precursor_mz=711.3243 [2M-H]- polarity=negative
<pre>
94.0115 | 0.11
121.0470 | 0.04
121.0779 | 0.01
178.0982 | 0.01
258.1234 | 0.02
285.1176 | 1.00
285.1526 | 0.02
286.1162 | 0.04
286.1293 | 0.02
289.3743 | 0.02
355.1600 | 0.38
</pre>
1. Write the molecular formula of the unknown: C16H22F2N4O3
2. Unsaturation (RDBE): 7
3. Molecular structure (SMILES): CNC(=O)C1CN(C(=O)C(F)(F)C2(O)CCC2)CC1c1cnn(C)c1
4. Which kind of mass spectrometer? Bruker timsTOF Pro 2
5. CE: 40 eV
6. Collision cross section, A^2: 231.8
